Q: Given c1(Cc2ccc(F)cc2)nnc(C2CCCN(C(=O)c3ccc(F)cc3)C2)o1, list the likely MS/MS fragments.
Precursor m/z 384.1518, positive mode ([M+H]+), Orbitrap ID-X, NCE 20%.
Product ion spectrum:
<mass>384.1510 123.0239 245.1083 273.0832 206.0974 112.0755</mass>
<int>100 32 13 5 4 3</int>
<ion>"C21H20F2N3O2+" "C7H4FO+" "C14H14FN2O+" "" "C12H13FNO+" "C6H10NO+"</ion>
